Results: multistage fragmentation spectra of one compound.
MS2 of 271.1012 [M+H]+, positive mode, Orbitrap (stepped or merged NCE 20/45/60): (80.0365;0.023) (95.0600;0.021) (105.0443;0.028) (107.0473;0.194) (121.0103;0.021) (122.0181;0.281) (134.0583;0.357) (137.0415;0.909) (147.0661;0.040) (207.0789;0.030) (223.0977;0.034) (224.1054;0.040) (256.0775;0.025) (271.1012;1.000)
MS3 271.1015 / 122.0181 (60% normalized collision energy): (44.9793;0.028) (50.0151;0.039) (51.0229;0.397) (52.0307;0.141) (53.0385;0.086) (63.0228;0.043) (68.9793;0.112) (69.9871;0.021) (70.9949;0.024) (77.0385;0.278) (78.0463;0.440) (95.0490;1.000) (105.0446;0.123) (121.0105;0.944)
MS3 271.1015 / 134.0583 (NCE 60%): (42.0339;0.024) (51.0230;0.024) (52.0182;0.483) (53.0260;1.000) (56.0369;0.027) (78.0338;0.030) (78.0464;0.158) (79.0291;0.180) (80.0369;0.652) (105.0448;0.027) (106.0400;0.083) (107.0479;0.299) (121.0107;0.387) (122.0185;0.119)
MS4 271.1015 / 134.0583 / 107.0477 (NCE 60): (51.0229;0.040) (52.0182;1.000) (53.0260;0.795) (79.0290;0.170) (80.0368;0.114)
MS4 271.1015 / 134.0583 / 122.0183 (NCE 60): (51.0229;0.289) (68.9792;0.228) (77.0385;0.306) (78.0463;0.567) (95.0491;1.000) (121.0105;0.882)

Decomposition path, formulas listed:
C14H15N4S+, minus C7H9N4 gives C7H6S+
C14H15N4S+, minus C8H9S gives C6H6N4+, minus CHN gives C5H5N3+
Question: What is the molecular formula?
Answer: C14H14N4S
Question: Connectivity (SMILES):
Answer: CSc1ccc(CNc2cnc3[nH]ncc3c2)cc1
